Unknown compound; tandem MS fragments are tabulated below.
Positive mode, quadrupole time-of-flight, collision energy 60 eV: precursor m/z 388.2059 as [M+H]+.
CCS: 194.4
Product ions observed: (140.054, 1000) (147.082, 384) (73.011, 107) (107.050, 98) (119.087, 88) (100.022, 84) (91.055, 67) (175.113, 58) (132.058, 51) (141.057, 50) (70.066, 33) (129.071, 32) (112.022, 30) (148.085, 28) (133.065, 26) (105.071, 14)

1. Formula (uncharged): C21H29N3O2S
2. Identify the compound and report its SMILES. CCOc1ccc(C2CCCN2C(=O)CNC(C)(C)c2ncc(C)s2)cc1
